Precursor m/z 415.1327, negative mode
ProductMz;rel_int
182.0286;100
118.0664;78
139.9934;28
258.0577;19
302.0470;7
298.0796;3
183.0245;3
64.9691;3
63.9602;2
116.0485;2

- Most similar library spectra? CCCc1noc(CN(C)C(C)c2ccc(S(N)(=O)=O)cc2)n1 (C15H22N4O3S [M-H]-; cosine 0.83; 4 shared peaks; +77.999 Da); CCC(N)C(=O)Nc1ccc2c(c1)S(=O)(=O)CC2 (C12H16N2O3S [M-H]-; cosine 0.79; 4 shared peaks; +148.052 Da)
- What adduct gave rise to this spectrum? [M-H]-
- Which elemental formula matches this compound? C21H24N2O5S
- Identify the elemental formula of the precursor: C21H23N2O5S-
- Structure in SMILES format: CC(C)(C)NC(=O)COC(=O)c1cccc(S(=O)(=O)N2CCc3ccccc32)c1
- Exam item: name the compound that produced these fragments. (tert-butylcarbamoyl)methyl 3-(2,3-dihydro-1H-indole-1-sulfonyl)benzoate
- Instrument: Bruker timsTOF Pro 2
- Which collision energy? 40 eV
- CCS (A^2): 193.0
